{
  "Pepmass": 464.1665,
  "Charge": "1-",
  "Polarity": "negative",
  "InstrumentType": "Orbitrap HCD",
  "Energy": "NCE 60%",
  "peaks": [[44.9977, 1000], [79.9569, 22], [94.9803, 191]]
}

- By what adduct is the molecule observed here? [M+HCOO]-
- Neutral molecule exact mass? 419.1679
- Formula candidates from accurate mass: C14H32ClFN5O2PS (-0.9 ppm), C21H26FN3O3S (+1.0 ppm), C18H33ClF3NS2 (-2.9 ppm); 70 CHNOPSFCl formulas within 5 ppm
- What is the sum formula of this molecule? C21H26FN3O3S
- how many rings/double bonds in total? 10
- Predicted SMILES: COc1ccc(-c2nc(C)c(C(=O)N(C)C3CCC(NC(C)=O)CC3)s2)c(F)c1
